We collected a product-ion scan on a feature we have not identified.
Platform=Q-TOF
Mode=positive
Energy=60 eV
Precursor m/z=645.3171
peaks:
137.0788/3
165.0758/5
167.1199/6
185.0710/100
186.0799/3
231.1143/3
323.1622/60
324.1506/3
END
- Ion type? [2M+H]+
- Formula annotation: C17H18N6O
- Which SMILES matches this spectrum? Cc1nn(-c2ccccc2)cc1C(=O)N1CCn2c(C)nnc2C1
